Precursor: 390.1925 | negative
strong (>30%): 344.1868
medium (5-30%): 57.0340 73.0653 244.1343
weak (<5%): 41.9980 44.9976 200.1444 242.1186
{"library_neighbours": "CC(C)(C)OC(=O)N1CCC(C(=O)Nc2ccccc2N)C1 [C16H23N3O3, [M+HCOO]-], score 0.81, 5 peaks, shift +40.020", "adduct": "[M+HCOO]-", "candidate_formulas": "C20H27NO4 (+0.8 ppm), C13H27N7O2S (-1.2 ppm), C18H29F2NOS (+1.5 ppm), C15H27F4NO3 (+4.6 ppm); 16 CHNOPSFCl formulas within 5 ppm", "formula": "C20H27NO4", "precursor_ion": "C21H28NO6-", "neutral_losses": "CH2O2 (formic acid from the adduct) to 344.1868", "groups": "carboxylic acid; carbamate; benzene ring; piperidine", "smiles": "C(=O)(OC(C)(C)C)N1CCC2(CC1)CC(CC(=O)O)c1ccccc12", "instrument": "Orbitrap ID-X", "collision_energy": "stepped or merged NCE 15/20/60"}
